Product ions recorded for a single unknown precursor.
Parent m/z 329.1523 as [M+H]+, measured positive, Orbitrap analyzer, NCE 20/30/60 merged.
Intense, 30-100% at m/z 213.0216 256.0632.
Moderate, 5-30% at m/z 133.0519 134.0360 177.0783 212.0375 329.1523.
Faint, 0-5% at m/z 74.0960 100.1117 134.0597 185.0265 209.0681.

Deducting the [M+H]+ adduct from the precursor gives 329.1523 - 1.0073 = 328.1450 Da.
formula_candidates=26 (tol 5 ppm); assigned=C15H24N2O4S; error=-2.0 ppm; rdbe=5
Fragment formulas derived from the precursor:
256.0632 C11H14NO4S+, loss of diethylamine (C4H11N)
213.0216 C9H9O4S+, loss of C6H16N2
212.0375 C9H10NO3S+, loss of C6H15NO
177.0783 C10H11NO2+, loss of C5H14NO2S
133.0519 C8H7NO+, loss of C7H18NO3S
Parts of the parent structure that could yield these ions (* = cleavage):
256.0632 *CCNC(=O)c1cc(S(C)(=O)=O)ccc1OC
213.0216 *C(=O)c1cc(S(C)(=O)=O)ccc1OC
212.0375 *CNC(=O)c1cc(S(C)(=O)=O)ccc1*
177.0783 *CCNC(=O)c1cc(*)ccc1OC
Top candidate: tiapride, C15H24N2O4S, SMILES CCN(CC)CCNC(=O)c1cc(S(C)(=O)=O)ccc1OC
Which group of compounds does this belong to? Benzene and substituted derivatives / Benzenesulfonyl compounds
